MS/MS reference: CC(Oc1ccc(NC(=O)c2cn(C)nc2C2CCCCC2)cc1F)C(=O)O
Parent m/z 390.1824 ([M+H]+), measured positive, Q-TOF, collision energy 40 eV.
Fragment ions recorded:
Big peaks: 317.155 318.161 [C17H21FN3O2+] 96.069 [C5H8N2+] 191.118 [C11H15N2O+]
Mid-size peaks: 109.076 [C6H9N2+] 109.040 390.183 [C20H25FN3O4+] 164.131 [C10H16N2+] 173.108 236.084 [C11H11FN3O2+] 123.092 [C7H11N2+] 163.123 [C10H15N2+] 262.099 [C13H13FN3O2+] 165.139 [C10H17N2+] 149.108 83.061 [C4H7N2+]
